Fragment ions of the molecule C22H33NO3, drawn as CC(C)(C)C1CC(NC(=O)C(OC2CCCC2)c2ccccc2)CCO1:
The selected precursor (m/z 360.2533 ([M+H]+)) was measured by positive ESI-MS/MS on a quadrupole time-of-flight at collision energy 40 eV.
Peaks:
81.0712: 43, 87.0818: 21, 91.0554: 89, 106.0664: 77, 107.0502: 22, 123.1179: 52, 134.0608: 80, 139.1127: 99, 146.0973: 84, 188.1079: 81, 202.1603: 24, 246.1863: 100
CCS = 193.7
